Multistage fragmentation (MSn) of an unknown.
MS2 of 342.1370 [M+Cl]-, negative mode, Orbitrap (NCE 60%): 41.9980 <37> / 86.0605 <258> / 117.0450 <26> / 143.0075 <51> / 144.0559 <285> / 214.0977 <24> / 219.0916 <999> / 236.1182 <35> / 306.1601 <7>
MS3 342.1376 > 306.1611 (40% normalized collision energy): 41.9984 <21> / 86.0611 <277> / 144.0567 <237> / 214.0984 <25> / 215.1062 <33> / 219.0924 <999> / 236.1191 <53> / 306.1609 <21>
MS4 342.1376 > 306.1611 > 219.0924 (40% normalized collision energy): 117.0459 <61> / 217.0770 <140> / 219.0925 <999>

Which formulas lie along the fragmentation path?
C19H21ClN3O- -(ClH)-> C19H20N3O- -(C4H9NO)-> C15H11N2-
formula	C19H21N3O
name	N-[1-(1H-benzimidazol-2-yl)-2-phenylethyl]-2-methylpropanamide
smiles	CC(C)C(=O)NC(Cc1ccccc1)c1nc2ccccc2[nH]1
